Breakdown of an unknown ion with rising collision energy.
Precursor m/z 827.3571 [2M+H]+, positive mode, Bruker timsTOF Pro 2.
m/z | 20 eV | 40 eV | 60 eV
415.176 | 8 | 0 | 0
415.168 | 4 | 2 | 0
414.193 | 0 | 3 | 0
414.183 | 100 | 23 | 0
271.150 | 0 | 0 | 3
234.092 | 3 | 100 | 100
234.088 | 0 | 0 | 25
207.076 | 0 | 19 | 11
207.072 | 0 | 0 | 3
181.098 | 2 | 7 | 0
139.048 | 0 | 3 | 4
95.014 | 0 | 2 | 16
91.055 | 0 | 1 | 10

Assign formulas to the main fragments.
234.092 C16H12NO+, 207.076 C10H11N2O3+, 95.014 C5H3O2+
Identify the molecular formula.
C25H23N3O3
Candidate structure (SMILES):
O=C(c1ccco1)N1CCN(C(=O)c2cc3ccccc3n2Cc2ccccc2)CC1
Known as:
1-benzyl-2-[4-(furan-2-carbonyl)piperazine-1-carbonyl]-1H-indole
